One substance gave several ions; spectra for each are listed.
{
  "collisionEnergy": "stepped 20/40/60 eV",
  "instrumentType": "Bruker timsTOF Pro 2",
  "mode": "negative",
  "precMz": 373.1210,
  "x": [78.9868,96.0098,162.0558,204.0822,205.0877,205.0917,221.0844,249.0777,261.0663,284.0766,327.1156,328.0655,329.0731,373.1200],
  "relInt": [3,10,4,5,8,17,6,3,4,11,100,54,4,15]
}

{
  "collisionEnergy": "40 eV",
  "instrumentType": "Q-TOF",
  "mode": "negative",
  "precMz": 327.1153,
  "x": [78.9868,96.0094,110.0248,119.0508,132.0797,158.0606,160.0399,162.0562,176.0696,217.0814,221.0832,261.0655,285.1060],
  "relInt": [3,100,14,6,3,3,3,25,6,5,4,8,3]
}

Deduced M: 328.1228 from 373.1210 as [M+HCOO]-; 328.1226 from 327.1153 as [M-H]-.
1. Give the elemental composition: C18H17FN2O3
2. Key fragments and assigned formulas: from the [M+HCOO]- precursor, 327.1156 C18H16FN2O3-, 284.0766 C16H11FNO3-, 162.0558 C9H8NO2-
3. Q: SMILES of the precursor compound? O=C(CN1C(=O)C2C3C=CC(C3)C2C1=O)NCc1cccc(F)c1
